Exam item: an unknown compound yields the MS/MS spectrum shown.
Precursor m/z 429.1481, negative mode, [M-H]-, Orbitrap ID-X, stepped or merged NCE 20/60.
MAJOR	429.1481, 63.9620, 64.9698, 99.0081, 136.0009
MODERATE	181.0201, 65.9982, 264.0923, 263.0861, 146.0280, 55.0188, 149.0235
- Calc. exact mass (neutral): 430.1562
- Elemental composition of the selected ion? C22H25N2O5S-
- MS2 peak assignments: 263.0861 C13H15N2O2S-, 181.0201 C8H7NO2S-, 146.0280 C5H8NO2S-, 64.9698 HO2S-, 63.9620 O2S-
- Composition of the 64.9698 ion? HO2S-
- Which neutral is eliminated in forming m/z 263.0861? C9H10O3
- Deduce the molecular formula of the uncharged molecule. C22H26N2O5S
- Determine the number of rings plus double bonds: 11
- functional_groups: amide; methoxy; sulfonamide; benzene ring
- Canonical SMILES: COc1ccc(C(=O)N2CCc3cc(S(=O)(=O)NC4CCCC4)ccc32)c(OC)c1
